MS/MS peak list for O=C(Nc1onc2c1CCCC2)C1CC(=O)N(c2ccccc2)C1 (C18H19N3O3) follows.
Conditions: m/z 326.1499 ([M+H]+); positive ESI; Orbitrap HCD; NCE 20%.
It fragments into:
[96.0805=119 "C6H10N+";106.0649=813 "C7H8N+";122.0597=181 "C7H8NO+";139.0864=217 "C7H11N2O+";140.0704=257;178.0862=90 "C10H12NO2+";193.0970=219 "C10H13N2O2+";203.0813=54 "C11H11N2O2+";221.0920=1000 "C11H13N2O3+";283.1441=61 "C17H19N2O2+";308.1393=71 "C18H18N3O2+";326.1498=645 "C18H20N3O3+"]
